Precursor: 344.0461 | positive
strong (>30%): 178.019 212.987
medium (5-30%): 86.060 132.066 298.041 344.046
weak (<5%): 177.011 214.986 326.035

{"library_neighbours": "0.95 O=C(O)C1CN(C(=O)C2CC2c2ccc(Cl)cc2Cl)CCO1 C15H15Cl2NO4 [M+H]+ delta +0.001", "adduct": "[M+H]+", "neutral_mass": "343.0378", "formula": "C15H15Cl2NO4", "smiles": "O=C(O)C1COCCN1C(=O)C1CC1c1cccc(Cl)c1Cl", "name": "4-[2-(2,3-dichlorophenyl)cyclopropanecarbonyl]morpholine-3-carboxylic acid", "instrument": "Bruker timsTOF Pro 2", "collision_energy": "20 eV", "ccs": "173.8"}
